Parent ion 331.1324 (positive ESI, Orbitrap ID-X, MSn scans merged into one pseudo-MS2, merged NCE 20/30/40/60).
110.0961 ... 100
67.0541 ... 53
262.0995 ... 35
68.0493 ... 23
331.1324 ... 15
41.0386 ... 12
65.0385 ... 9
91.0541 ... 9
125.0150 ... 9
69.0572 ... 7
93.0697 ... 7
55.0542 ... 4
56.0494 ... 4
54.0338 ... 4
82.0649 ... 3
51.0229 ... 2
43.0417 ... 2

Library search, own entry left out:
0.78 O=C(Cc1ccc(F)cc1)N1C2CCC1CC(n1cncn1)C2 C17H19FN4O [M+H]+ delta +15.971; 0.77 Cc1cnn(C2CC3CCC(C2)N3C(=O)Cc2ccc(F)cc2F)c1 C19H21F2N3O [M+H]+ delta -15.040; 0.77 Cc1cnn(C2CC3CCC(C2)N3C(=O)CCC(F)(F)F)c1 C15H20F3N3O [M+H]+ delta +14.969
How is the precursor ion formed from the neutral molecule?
[M+H]+
Anyone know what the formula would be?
C17H19ClN4O
The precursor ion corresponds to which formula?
C17H20ClN4O+
Assign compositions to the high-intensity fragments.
262.0995 C15H17ClNO+, 110.0961 C7H12N+, 67.0541 C5H7+
Precursor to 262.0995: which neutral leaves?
C2H3N3
Predicted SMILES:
O=C(Cc1ccc(Cl)cc1)N1C2CCC1CC(n1ccnn1)C2
